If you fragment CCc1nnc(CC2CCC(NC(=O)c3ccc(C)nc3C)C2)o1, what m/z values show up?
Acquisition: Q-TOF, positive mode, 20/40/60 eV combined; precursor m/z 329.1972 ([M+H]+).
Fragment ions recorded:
77.039(9) "C6H5+"
79.055(10) "C6H7+"
106.066(58) "C7H8N+"
134.061(79) "C8H8NO+"
179.119(3) "C10H15N2O+"
329.199(100) "C18H25N4O2+"
